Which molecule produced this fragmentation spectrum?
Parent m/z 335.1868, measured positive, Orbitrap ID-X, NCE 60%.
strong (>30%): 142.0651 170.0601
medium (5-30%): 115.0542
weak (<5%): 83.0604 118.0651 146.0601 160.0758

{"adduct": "[M+H]+", "neutral_mass": "334.1794", "precursor_ion": "C20H23N4O+", "fragments": "170.0601 C11H8NO+, 160.0758 C10H10NO+, 142.0651 C10H8N+, 118.0651 C8H8N+", "formula": "C20H22N4O", "rdbe": "12", "groups": "amide; benzene ring; piperidine; imidazole", "smiles": "Cn1cncc1C1CCN(C(=O)c2ccc(-n3cccc3)cc2)CC1"}
